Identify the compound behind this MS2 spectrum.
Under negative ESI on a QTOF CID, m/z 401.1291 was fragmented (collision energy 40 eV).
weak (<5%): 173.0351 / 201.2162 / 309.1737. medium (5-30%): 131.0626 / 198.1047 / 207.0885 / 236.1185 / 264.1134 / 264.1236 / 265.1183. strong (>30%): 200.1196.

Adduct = [M-H]-
Formula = C19H22N4O4S
Smiles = CN(C)S(=O)(=O)c1cc(C(=O)N2CCCC(c3nc4ccccc4[nH]3)C2)co1
